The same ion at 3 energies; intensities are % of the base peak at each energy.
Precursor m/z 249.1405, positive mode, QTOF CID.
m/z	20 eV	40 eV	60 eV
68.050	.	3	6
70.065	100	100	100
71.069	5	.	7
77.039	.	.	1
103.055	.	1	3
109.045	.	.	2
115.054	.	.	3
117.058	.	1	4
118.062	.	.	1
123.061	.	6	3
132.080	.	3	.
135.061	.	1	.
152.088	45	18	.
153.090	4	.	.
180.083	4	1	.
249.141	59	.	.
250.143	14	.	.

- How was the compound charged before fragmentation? [M+H]+
- MS2 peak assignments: 152.088 C9H11FN+; 70.065 C4H8N+
- Formula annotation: C14H17FN2O
- 2D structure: O=C(C1CCCN1)N1CCc2cc(F)ccc2C1
